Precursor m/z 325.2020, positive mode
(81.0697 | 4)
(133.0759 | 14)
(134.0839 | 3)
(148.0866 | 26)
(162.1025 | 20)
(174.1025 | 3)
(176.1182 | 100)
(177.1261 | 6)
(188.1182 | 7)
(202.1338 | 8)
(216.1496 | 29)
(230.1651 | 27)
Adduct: [M+H]+
Formula: C19H24N4O
Smiles: c1cnccc1OCC1CCCN(c2nc(C)nc3c2CCC3)C1
Instrument: Orbitrap ID-X
Collision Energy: NCE 60
